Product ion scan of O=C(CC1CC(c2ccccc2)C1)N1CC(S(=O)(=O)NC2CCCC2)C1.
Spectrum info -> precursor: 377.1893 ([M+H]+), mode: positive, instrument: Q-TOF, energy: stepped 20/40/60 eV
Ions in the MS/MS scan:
m/z:377.1898 | relInt:100 | id:C20H29N2O3S+
m/z:91.0546 | relInt:83 | id:C7H7+
m/z:205.1008 | relInt:82 | id:C8H17N2O2S+
m/z:98.0969 | relInt:17 | id:C6H12N+
m/z:112.1126 | relInt:15 | id:C7H14N+
m/z:141.1389 | relInt:13
m/z:124.1124 | relInt:12 | id:C8H14N+
m/z:137.0384 | relInt:9
m/z:173.0965 | relInt:7 | id:C12H13O+
m/z:145.1016 | relInt:5 | id:C11H13+
m/z:105.0702 | relInt:5 | id:C8H9+
m/z:155.0857 | relInt:4 | id:C12H11+
Ion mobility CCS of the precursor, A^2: 197.4
